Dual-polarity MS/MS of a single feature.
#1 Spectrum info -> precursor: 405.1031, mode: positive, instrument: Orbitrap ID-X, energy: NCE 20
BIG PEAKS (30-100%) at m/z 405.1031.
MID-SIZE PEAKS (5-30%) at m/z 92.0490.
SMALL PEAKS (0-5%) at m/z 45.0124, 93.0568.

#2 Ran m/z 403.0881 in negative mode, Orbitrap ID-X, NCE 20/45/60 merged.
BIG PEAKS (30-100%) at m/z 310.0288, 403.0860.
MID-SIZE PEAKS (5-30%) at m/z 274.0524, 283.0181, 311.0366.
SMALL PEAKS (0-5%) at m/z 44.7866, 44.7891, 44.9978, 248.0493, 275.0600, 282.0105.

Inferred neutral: 404.0958 from 405.1031 as [M+H]+; 404.0954 from 403.0881 as [M-H]-
Question: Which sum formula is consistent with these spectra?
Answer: C21H14ClFN6
Question: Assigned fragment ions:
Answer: from the [M-H]- precursor, 310.0288 C15H6ClFN5-, 283.0181 C14H5ClFN4-, 274.0524 C15H5FN5-
Question: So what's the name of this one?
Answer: Tpl2 Kinase Inhibitor
Question: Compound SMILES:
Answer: N#Cc1cnc2cnc(NCc3cccnc3)cc2c1Nc1ccc(F)c(Cl)c1
